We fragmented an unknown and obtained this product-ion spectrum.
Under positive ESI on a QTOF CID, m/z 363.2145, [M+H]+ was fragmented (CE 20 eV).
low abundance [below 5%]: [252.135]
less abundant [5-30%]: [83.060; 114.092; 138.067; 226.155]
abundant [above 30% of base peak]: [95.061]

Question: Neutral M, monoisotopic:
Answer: 362.2066
Question: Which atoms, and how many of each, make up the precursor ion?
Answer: C17H27N6O3+
Question: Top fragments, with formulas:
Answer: 226.155 C11H20N3O2+, 138.067 C6H8N3O+, 114.092 C6H12NO+, 95.061 C5H7N2+, 83.060 C4H7N2+
Question: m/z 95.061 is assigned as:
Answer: C5H7N2+
Question: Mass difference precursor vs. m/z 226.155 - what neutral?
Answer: C6H7N3O
Question: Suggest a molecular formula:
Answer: C17H26N6O3
Question: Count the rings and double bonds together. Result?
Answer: 8
Question: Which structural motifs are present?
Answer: urea, pyrazole
Question: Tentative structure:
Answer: CC(C)c1noc(C(NC(=O)NCc2cnn(C)c2)C2CCOCC2)n1
Question: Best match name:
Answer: 3-[(1-methyl-1H-pyrazol-4-yl)methyl]-1-[(oxan-4-yl)[3-(propan-2-yl)-1,2,4-oxadiazol-5-yl]methyl]urea
